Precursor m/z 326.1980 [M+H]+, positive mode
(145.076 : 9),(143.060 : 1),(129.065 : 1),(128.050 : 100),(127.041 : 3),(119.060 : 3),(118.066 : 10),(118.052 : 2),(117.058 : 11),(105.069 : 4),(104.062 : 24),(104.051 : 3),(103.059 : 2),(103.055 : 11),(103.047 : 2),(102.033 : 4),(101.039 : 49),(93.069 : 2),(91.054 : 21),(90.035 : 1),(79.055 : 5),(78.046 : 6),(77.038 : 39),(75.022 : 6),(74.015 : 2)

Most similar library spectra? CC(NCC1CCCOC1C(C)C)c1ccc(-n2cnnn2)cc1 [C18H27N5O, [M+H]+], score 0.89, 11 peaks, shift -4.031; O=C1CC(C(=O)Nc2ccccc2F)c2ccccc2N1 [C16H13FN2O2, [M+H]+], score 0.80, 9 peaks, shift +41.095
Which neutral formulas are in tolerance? C10H25ClFN9 (+0.5 ppm), C18H23N5O (+1.4 ppm), C17H28ClN3O (-4.2 ppm), C14H29ClFN3O2 (-7.7 ppm), C11H28N5O4P (+8.7 ppm); 22 CHNOPSFCl formulas within 10 ppm
Suggest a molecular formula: C18H23N5O
Assign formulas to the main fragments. 118.066 C8H8N+; 117.058 C8H7N+; 104.062 C8H8+; 103.055 C8H7+; 101.039 C8H5+; 91.054 C7H7+; 78.046 C6H6+; 77.038 C6H5+
Substructure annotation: secondary amine; benzene ring
Chemical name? N-{1-[4-(1H-1,2,3,4-tetrazol-1-yl)phenyl]ethyl}-4-oxaspiro[bicyclo[3.2.0]heptane-6,1'-cyclobutan]-7-amine
Please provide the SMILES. CC(NC1C2CCOC2C12CCC2)c1ccc(-n2cnnn2)cc1
Instrument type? Bruker timsTOF Pro 2
Collision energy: 60 eV
CCS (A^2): 185.4
